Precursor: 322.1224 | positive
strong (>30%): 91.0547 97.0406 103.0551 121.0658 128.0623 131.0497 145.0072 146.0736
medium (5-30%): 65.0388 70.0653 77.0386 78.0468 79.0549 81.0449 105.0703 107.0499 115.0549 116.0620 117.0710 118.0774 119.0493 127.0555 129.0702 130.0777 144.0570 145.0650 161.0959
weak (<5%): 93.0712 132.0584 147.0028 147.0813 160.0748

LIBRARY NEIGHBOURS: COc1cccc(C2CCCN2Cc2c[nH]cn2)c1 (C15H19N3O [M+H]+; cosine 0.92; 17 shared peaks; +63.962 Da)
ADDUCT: [M+H]+
NEUTRAL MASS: 321.1147
CANDIDATE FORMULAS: C15H19N3O3S (+1.3 ppm), C15H22ClF2NS (+6.8 ppm), C12H21Cl2N5O (+8.7 ppm); 50 CHNOPSFCl formulas within 10 ppm
FORMULA: C15H19N3O3S
FRAGMENTS: 145.0072 C4H5N2O2S+; 131.0497 C9H7O+; 91.0547 C7H7+
DIAGNOSTIC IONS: 91.0547 = benzyl/tropylium; 77.0386 = phenyl
GROUPS: methoxy, sulfonamide, benzene ring, pyrrolidine, pyrazole
SMILES: COc1ccccc1C1CCN(S(=O)(=O)c2cn[nH]c2C)C1
NAME: 4-{[3-(2-methoxyphenyl)pyrrolidin-1-yl]sulfonyl}-5-methyl-1H-pyrazole
INSTRUMENT: Bruker timsTOF Pro 2
COLLISION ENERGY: 60 eV
CCS: 168.8
